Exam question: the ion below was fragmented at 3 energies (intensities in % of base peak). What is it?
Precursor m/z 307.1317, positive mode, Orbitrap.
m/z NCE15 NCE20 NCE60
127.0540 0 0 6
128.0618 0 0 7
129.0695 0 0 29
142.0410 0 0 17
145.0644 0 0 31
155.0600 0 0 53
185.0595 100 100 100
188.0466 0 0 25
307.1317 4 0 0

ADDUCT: [M+H]+
FORMULA: C20H18O3
SMILES: COc1cc2ccccc2cc1C(=O)Oc1ccc(C)c(C)c1
